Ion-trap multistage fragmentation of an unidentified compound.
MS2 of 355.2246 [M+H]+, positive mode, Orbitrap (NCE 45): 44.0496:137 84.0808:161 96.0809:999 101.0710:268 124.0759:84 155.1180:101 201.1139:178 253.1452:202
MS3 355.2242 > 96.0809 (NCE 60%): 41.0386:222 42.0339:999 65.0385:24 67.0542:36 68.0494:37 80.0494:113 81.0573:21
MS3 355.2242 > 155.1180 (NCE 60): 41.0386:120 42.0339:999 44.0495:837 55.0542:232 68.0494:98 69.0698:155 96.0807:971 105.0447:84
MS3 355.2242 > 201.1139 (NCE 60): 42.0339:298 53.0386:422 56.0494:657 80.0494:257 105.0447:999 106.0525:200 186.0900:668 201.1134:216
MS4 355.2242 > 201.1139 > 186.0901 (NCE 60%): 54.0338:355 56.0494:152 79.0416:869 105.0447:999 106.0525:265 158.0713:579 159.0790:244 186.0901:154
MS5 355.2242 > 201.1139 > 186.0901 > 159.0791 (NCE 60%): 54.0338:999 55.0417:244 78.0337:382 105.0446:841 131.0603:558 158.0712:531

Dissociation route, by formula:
C19H27N6O+ -(C13H17N5O)-> C6H10N+
C19H27N6O+ -(C11H12N4)-> C8H15N2O+
C19H27N6O+ -(C8H14N2O)-> C11H13N4+ -(CH3)-> C10H10N4+ -(CHN)-> C9H9N3+
{"formula": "C19H26N6O", "smiles": "CCc1cc(NC2CCN(CC(=O)NC)CC2)nc(-c2ccncc2)n1"}
